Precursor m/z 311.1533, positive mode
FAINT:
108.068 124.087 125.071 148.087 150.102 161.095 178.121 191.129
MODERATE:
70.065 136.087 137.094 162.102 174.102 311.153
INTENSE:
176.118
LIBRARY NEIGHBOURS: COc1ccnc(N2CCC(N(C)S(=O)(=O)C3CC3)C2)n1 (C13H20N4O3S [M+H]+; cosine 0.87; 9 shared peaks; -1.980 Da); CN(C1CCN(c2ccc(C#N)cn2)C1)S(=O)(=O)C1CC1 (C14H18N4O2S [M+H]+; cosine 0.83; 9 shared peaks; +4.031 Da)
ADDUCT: [M+H]+
FORMULA: C14H22N4O2S
DIAGNOSTIC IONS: 70.065 = pyrrolinium (proline/pyrrolidine immonium)
SMILES: Cc1cc(C)nc(N2CCC(N(C)S(=O)(=O)C3CC3)C2)n1
INSTRUMENT: Orbitrap ID-X
COLLISION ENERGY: NCE 45%
